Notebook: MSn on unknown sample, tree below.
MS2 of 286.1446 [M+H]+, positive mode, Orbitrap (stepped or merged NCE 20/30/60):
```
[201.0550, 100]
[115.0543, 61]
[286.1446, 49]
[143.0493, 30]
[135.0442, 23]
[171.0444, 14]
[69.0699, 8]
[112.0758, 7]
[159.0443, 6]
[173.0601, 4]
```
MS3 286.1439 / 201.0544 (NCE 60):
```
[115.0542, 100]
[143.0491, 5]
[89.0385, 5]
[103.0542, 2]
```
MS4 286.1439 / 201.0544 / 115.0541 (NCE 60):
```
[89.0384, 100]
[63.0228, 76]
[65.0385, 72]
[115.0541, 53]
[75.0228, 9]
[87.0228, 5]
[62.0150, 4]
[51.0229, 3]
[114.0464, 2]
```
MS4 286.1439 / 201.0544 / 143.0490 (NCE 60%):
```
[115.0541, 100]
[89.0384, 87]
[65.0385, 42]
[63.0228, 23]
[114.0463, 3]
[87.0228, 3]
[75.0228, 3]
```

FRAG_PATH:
C17H20NO3+, minus C5H11N gives C12H9O3+, minus C3H2O3 gives C9H7+
C17H20NO3+, minus C5H11N gives C12H9O3+, minus C2H2O2 gives C10H7O+
1. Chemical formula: C17H19NO3
2. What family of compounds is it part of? Alkaloids and derivatives
3. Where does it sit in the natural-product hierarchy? Alkaloids; Lysine alkaloids; Piperidine alkaloids
4. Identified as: piperine
5. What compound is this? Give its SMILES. O=C(C=CC=Cc1ccc2c(c1)OCO2)N1CCCCC1
